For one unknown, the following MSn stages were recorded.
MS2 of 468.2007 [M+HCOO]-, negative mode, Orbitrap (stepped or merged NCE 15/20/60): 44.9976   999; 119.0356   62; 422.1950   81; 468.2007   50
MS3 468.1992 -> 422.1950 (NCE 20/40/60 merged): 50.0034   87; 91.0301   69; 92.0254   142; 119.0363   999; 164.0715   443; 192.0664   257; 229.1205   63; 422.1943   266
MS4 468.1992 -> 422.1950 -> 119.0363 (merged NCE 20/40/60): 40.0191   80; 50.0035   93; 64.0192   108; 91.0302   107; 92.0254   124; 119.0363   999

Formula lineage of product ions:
C22H26N7O5- -(CH2O2)-> C21H24N7O3- -(C16H21N3O3)-> C5H3N4-
formula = C21H25N7O3
smiles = c12ccc(N3CC4CN(C(=O)NCc5ccc(OC)c(OC)c5)CC4C3)nn1cnn2
